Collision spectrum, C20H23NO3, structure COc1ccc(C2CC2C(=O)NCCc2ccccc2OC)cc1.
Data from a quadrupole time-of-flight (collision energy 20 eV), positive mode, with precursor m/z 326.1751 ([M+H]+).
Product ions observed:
135.081 16
147.081 7
152.108 15
160.053 11
175.076 100
326.176 10
Ion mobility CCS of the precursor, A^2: 183.0
